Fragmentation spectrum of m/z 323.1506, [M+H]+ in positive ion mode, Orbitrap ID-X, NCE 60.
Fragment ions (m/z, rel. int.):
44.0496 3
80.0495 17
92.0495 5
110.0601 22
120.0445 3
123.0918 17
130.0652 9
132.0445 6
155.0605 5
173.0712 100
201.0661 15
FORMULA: C18H18N4O2
SMILES: CN(Cc1ccccn1)C(=O)CCc1nc2ccccc2c(=O)[nH]1
